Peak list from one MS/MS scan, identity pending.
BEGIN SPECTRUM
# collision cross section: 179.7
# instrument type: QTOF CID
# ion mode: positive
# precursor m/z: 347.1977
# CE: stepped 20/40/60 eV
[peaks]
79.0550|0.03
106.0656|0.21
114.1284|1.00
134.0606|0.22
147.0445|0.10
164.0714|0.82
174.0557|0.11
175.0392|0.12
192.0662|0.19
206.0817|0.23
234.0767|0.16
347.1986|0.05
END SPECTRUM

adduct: [M+H]+
precursor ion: C19H27N2O4+
formula: C19H26N2O4
groups: amide, benzene ring, long alkyl chain
smiles: C1CCCCCN(C(=O)C(Cc2ccc3c(c2)OCO3)NC(C)=O)C1
